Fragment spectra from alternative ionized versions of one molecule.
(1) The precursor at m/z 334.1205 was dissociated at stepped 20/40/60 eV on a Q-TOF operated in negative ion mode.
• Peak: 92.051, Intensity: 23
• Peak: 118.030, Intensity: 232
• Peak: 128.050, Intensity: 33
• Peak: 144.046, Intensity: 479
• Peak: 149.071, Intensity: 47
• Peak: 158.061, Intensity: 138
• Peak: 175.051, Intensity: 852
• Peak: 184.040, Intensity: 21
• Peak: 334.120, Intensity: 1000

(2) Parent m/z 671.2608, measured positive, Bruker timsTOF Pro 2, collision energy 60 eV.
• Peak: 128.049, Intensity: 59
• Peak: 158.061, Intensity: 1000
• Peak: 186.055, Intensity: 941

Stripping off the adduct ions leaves 335.1278 from 334.1205 as [M-H]-; 335.1268 from 671.2608 as [2M+H]+.
Formula	C19H17N3O3
Fragments	from the [2M+H]+ precursor, 186.055 C11H8NO2+; 158.061 C10H8NO+; 128.049 C9H6N+
Smiles	CNC(=O)c1cccc(NC(=O)Cn2ccc3ccccc3c2=O)c1
